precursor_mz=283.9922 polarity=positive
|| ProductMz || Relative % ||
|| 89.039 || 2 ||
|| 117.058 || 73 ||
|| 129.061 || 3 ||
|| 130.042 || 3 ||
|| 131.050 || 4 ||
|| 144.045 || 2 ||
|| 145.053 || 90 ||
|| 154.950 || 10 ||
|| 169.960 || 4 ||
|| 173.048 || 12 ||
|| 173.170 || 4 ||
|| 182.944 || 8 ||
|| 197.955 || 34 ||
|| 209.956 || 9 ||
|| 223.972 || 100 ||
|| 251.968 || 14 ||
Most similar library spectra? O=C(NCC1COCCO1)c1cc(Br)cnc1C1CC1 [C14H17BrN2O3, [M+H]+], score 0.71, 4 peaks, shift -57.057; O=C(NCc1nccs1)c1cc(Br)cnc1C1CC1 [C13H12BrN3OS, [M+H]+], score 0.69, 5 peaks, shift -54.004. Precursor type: [M+H-CH3OH]+. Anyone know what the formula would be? C12H14BrNO4. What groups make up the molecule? ester, amide, methoxy, benzene ring, aryl bromide. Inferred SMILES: COC(=O)c1ccc(Br)cc1NC(=O)C(C)OC. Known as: methyl 4-bromo-2-(2-methoxypropanamido)benzoate. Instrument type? Bruker timsTOF Pro 2. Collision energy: 40 eV. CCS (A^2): 160.2.
